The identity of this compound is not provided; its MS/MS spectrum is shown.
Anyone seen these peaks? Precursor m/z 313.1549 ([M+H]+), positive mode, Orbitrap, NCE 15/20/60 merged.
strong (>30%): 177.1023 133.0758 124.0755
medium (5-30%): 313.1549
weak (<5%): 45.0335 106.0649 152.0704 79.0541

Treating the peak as [M+H]+ leaves a neutral of 313.1549 - 1.0073 = 312.1476 Da.
Searched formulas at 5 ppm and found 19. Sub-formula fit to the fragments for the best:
C18H20N2O3 +0.7 ppm, 100%
C15H21FN2O4 -2.9 ppm, 100%
C13H21ClN6O +3.5 ppm, 100%
Equal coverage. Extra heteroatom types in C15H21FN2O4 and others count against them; C18H20N2O3 stands (+0.7 ppm, RDBE 10).
So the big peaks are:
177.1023 C10H13N2O+, loss of C8H8O2
152.0704 C8H10NO2+, loss of C10H11NO
133.0758 C8H9N2+, loss of C10H12O3
124.0755 C7H10NO+, loss of C11H11NO2
106.0649 C7H8N+, loss of C11H13NO3
45.0335 C2H5O+, loss of C16H16N2O2
Spectrum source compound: COc1ccc2c(c1)OCCN(C(=O)c1ncc(C)cc1C)C2, C18H20N2O3.
